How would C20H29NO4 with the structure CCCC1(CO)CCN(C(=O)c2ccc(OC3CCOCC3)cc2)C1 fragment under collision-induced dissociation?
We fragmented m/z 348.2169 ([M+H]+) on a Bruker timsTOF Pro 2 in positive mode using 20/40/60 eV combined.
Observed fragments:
#Peak m/z,Int.,assignment
348.2177,100,C20H30NO4+
121.0295,72,C7H5O2+
205.0869,18,C12H13O3+
144.1393,8,C8H18NO+
93.0341,8,C6H5O+
126.1286,5,C8H16N+
264.1608,4,C15H22NO3+
